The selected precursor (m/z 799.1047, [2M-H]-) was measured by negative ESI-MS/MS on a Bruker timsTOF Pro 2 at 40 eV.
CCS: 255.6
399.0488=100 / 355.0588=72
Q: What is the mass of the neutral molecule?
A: 400.0563
Q: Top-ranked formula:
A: C16H17FN2O5S2
